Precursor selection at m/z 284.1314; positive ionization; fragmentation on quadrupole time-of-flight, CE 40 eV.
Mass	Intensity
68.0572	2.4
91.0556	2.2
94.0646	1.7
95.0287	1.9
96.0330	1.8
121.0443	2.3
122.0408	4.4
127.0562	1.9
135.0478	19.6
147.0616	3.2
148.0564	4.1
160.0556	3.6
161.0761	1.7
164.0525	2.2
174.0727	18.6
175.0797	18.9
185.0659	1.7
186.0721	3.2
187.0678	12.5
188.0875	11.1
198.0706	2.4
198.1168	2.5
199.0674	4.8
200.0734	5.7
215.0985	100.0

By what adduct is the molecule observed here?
[M+H]+
Elemental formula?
C15H14FN5
What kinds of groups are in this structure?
benzene ring; pyrazole; aryl fluoride
SMILES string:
Fc1ccc(-n2nc(Cn3ccnn3)c3c2CCC3)cc1
